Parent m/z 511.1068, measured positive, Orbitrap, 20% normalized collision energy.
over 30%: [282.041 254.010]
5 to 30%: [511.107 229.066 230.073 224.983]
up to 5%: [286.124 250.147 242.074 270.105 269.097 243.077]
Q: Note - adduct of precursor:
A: [M+H]+
Q: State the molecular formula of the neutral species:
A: C24H22ClF3N2O3S
Q: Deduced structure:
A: O=S(=O)(NCCCN1c2ccccc2CCc2ccc(Cl)cc21)c1ccc(OC(F)(F)F)cc1
Q: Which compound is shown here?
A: RTC-5
